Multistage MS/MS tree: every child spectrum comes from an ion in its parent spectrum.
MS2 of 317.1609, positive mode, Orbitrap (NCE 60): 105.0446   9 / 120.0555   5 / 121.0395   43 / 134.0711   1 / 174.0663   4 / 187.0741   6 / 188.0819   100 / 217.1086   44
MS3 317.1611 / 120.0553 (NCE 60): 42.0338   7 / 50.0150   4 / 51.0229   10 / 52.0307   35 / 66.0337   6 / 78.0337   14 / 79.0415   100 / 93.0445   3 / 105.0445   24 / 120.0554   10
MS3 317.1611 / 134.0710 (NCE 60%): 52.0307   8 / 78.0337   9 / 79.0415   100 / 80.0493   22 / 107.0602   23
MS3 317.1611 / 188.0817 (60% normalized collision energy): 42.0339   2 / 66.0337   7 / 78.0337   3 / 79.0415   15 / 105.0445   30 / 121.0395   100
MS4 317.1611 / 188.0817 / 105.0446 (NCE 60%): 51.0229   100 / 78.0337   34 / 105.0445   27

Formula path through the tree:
C16H21N4O3+, minus C10H15NO3 gives C6H6N3+
C16H21N4O3+, minus C9H13NO3 gives C7H8N3+
C16H21N4O3+, minus C6H11NO2 gives C10H10N3O+, minus C4H5NO gives C6H5N2+
Ion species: [M+H]+. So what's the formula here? C16H20N4O3. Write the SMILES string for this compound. CC(C)(C)OC(=O)N1CC(Cc2nc(-c3ccncc3)no2)C1.
